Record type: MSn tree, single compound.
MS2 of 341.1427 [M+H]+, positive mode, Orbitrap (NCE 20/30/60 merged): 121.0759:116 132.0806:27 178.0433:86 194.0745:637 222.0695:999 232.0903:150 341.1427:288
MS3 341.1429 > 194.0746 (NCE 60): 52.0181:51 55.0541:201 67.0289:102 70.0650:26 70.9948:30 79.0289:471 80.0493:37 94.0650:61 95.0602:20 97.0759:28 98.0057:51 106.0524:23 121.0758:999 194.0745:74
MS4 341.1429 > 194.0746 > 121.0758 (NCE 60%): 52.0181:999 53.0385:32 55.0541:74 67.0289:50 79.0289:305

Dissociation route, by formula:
C18H21N4OS+ -(C9H9NO)-> C9H12N3S+
Q: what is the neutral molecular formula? C18H20N4OS
2D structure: C1CCCN1c1cc(SCC(=O)N2CCc3ccccc32)ncn1
